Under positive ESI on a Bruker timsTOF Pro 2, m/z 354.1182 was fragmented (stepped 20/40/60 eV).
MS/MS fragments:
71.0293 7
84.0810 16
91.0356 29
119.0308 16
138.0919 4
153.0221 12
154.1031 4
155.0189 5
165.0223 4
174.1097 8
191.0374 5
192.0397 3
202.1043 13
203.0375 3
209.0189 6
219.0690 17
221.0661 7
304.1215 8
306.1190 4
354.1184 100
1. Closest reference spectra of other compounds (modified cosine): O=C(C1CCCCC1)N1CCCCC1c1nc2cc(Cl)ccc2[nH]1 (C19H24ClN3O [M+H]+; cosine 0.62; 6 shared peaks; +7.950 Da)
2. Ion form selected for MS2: [M+H]+
3. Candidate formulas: C17H18ClF2N3O (+0.8 ppm), C7H16ClF4N9O (+1.9 ppm), C11H20ClF4N3O3 (-5.7 ppm), C14H18F3NO6 (+6.5 ppm), C12H23N3O5S2 (+8.5 ppm); 84 CHNOPSFCl formulas within 10 ppm
4. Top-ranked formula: C17H18ClF2N3O
5. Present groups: amide; benzene ring; piperidine; imidazole; aryl chloride
6. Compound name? 5-chloro-2-[1-(2,2-difluoro-1-methylcyclopropanecarbonyl)piperidin-2-yl]-1H-1,3-benzodiazole
7. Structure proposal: CC1(C(=O)N2CCCCC2c2nc3cc(Cl)ccc3[nH]2)CC1(F)F
